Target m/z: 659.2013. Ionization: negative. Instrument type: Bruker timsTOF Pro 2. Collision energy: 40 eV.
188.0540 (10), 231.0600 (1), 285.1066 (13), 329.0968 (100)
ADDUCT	[2M-H]-
FORMULA	C17H18N2O3S
FRAGMENTS	329.0968 C17H17N2O3S-, 285.1066 C16H17N2OS-, 188.0540 C11H10NS-
RDBE	10
SMILES	O=C(O)C1CCN(C(=O)c2csc(CCc3ccccc3)n2)C1
